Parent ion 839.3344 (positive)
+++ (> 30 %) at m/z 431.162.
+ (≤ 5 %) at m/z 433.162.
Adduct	[2M+Na]+
Neutral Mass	408.1719
Formula	C20H28N2O5S
Instrument	Bruker timsTOF Pro 2
Collision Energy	40 eV
Ccs	272.9
